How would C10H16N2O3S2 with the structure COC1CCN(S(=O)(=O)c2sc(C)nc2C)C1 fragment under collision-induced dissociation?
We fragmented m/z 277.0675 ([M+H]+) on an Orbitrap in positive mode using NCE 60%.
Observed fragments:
+++ (>30%): 42.0340 [C2H4N+]	70.9951	72.0030	73.0108	113.0297 [C5H7NS+]	114.0376 [C5H8NS+]
++ (5-30%): 44.9795	54.0339 [C3H4N+]	58.9951	68.0496 [C4H6N+]	70.0653 [C4H8N+]	112.0220 [C5H6NS+]
+ (<5%): 43.0418 [C2H5N+]	60.0029	102.0917 [C5H12NO+]	129.0248
